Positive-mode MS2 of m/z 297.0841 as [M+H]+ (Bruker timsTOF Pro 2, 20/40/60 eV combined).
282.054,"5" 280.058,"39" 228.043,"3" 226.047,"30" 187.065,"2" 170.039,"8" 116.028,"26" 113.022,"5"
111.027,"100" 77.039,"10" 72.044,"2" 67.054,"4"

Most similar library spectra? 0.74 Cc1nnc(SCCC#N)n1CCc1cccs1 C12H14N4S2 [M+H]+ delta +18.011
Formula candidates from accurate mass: C12H16N4OS2 (+0.9 ppm), C10H18FN2O3PS (+2.9 ppm), C13H16ClF3O2 (-7.7 ppm), C8H13F5N2O4 (-9.2 ppm); 53 CHNOPSFCl formulas within 10 ppm
Anyone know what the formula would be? C12H16N4OS2
Which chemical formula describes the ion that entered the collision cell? C12H17N4OS2+
Detected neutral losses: H3N (ammonia) to 280.058
Calculate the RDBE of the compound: 7
Putative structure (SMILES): Cc1nnc(SCCC(N)=O)n1CCc1cccs1
So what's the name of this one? 3-({5-methyl-4-[2-(thiophen-2-yl)ethyl]-4H-1,2,4-triazol-3-yl}sulfanyl)propanamide
